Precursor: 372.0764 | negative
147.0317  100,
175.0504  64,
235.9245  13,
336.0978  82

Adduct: [M+Cl]-
Candidate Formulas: C11H21ClN5O3P (-0.2 ppm), C12H21Cl2N5O2 (-0.7 ppm), C18H15N3O4 (+2.2 ppm), C16H17F2N3OS (+2.8 ppm), C8H22ClFN5O4P (-3.6 ppm); 32 CHNOPSFCl formulas within 5 ppm
Formula: C18H15N3O4
Fragments: 336.0978 C18H14N3O4-
Smiles: CC(=O)c1cccc(NC(=O)Cn2nc(-c3ccco3)ccc2=O)c1
Instrument: Orbitrap ID-X
Collision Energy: merged NCE 15/20/60
